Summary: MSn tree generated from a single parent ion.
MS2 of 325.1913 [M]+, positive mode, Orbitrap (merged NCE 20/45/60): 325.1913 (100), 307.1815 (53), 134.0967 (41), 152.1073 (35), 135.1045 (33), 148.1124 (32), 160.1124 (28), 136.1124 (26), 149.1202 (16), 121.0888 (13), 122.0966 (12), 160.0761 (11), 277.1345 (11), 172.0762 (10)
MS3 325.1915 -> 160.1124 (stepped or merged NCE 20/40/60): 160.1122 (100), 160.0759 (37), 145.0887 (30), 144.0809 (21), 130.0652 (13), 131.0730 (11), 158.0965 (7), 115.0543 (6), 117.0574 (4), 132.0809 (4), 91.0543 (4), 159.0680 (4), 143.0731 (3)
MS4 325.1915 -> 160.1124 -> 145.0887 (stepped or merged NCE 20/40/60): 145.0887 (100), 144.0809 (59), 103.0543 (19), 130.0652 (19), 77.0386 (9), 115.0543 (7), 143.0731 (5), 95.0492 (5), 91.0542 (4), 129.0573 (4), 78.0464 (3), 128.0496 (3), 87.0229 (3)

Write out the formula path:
C20H25N2O2+ -(C9H11NO2)-> C11H14N+ -(CH3)-> C10H11N+
1. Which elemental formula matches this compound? C20H25N2O2+
2. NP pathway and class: Alkaloids; Tryptophan alkaloids; Corynanthe type
3. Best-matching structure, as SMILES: CC=C1C[N+]2(C)C3CC1C(CO)C2Cc1c3[nH]c2ccc(O)cc12
4. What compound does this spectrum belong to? Spegatrine
